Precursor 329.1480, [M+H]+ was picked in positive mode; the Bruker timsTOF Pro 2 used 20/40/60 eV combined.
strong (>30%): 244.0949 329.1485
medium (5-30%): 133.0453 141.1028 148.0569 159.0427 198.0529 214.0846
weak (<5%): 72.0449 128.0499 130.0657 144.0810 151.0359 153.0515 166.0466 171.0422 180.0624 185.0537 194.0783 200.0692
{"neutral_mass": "328.1399", "precursor_ion": "C16H20F3N2O2+", "fragments": "244.0949 C12H13F3NO+, 214.0846 C11H11F3N+, 200.0692 C10H9F3N+, 198.0529 C10H7F3N+, 180.0624 C10H8F2N+, 159.0427 C8H6F3+, 141.1028 C7H13N2O+, 133.0453 C9H6F+", "formula": "C16H19F3N2O2", "rdbe": "7", "groups": "amide, tertiary amine, benzene ring, morpholine, trifluoromethyl", "smiles": "O=C(CN1CCOC(c2ccccc2C(F)(F)F)C1)NC1CC1"}
